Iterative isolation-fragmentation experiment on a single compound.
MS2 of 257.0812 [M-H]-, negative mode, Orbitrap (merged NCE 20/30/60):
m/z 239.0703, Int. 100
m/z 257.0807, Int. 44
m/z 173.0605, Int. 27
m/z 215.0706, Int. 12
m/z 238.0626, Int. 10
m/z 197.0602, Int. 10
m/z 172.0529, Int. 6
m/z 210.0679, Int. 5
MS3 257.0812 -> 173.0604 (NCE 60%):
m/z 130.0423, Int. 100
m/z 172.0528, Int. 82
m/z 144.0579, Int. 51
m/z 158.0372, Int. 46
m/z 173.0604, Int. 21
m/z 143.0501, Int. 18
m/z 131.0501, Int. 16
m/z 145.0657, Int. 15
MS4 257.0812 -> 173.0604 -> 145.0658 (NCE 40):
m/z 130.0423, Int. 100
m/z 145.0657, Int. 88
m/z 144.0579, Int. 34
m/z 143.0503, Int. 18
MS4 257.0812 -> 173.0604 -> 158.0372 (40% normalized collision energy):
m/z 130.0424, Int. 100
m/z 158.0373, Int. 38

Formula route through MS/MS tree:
C15H13O4- -(C4H4O2)-> C11H9O2- -(CO)-> C10H9O-
C15H13O4- -(C4H4O2)-> C11H9O2- -(CH3)-> C10H6O2-
formula: C15H14O4
class: Naphthols and derivatives
np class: Polyketides > Naphthalenes > Naphthalenes and derivatives
smiles: CC(=O)c1c(O)cc2cccc3c2c1CC(C)(O)O3
name: Beijinchrome D
